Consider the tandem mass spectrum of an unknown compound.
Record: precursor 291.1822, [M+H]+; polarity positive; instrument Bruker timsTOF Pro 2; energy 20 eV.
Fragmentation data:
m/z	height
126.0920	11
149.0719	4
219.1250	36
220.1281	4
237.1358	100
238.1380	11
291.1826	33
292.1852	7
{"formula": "C15H22N4O2", "smiles": "CN1CCC(CNC(=O)c2ccnn2C2CCC2)CC1=O", "name": "1-cyclobutyl-N-[(1-methyl-2-oxopiperidin-4-yl)methyl]-1H-pyrazole-5-carboxamide"}
